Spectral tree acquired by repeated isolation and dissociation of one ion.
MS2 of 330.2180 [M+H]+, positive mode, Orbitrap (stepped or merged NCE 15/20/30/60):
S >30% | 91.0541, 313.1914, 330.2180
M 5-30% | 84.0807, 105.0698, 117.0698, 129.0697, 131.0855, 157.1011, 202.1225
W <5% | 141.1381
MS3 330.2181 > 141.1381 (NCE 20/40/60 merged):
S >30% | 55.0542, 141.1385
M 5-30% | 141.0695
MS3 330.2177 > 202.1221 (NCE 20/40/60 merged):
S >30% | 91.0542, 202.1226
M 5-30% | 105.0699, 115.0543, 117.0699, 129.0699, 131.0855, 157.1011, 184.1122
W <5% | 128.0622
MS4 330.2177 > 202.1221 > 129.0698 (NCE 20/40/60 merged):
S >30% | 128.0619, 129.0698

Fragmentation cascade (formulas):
C19H28N3O2+ -(C11H11NO2)-> C8H17N2+
C19H28N3O2+ -(C6H12N2O)-> C13H16NO+ -(C3H7NO)-> C10H9+
Formula	C19H27N3O2
Smiles	NC(=O)N1CCCC(C(=O)N2CCCC(c3ccccc3)CC2)C1
